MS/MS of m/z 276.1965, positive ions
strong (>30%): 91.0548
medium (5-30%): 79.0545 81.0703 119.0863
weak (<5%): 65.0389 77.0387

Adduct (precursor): [M+H]+
Q: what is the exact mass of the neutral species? 275.1885
Possible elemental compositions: C10H25N7S (0.0 ppm), C14H26FNO3 (-1.6 ppm), C17H25NO2 (+2.5 ppm), C12H26ClN5 (+5.6 ppm), C14H29NO2S (-9.7 ppm); 6 CHNOPSFCl formulas within 10 ppm
Formula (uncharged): C17H25NO2
MS2 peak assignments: 119.0863 C9H11+; 81.0703 C6H9+; 79.0545 C6H7+; 77.0387 C6H5+
Best-matching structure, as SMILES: CC(C)(CC(=O)NCC1CCCC1O)c1ccccc1
MS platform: Bruker timsTOF Pro 2
Energy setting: 60 eV
Collision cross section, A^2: 168.3
